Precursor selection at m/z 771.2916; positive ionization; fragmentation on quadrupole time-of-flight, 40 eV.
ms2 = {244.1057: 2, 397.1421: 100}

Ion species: [2M+Na]+. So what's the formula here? C19H23ClN4O2. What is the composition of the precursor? C38H46Cl2N8NaO4+. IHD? 10. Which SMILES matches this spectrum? COCCn1cc2c(n1)C(NC(=O)N1Cc3cccc(Cl)c3C1)CCC2.
